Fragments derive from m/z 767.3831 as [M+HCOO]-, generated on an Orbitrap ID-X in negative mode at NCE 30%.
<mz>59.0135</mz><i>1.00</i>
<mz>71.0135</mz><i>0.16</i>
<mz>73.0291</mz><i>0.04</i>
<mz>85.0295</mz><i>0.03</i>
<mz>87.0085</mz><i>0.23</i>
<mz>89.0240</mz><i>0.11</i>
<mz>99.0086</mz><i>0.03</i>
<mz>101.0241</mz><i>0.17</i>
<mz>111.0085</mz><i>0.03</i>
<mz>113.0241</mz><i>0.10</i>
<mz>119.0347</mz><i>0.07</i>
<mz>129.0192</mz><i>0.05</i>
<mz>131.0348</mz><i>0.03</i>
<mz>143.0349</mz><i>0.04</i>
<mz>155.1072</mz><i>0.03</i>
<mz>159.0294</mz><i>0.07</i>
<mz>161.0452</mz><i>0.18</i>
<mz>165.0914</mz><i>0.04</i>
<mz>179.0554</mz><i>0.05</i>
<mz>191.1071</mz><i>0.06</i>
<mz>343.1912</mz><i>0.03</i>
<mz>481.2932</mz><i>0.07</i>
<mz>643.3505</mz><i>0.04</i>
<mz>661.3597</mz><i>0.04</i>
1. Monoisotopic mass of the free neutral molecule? 722.3877
2. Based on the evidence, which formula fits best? C38H58O13
3. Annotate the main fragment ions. 161.0452 C6H9O5-, 159.0294 C6H7O5-, 113.0241 C5H5O3-, 101.0241 C4H5O3-, 89.0240 C3H5O3-, 87.0085 C3H3O3-, 71.0135 C3H3O2-, 59.0135 C2H3O2-
4. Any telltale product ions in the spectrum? 113.0241 = hexuronic-acid or hexose ring fragment, 59.0135 = acetate or sugar cross-ring ion
5. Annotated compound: Arvenin II
6. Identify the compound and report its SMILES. OC1C(OC2CC3C(=CCC4C3(C)C(=O)CC3(C)C(C(C)(O)C(=O)CCC(C)(C)OC(C)=O)C(O)CC43C)C(C)(C)C2=O)OC(CO)C(O)C1O
7. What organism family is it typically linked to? Cucurbitaceae
